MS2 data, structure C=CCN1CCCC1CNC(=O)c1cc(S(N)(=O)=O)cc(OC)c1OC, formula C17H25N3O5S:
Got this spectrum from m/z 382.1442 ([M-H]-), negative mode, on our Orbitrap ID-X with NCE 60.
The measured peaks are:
over 30%:
79.981 [H2NO2S-] 107.037 [C6H5NO-] 171.000 [C6H5NO3S-]
5 to 30%:
61.970 [NOS-] 63.962 [O2S-] 108.021 122.061 [C7H8NO-] 186.023 [C7H8NO3S-] 288.135
up to 5%:
78.973 [HNO2S-] 122.025 156.012 [C6H6NO2S-] 260.140 261.125
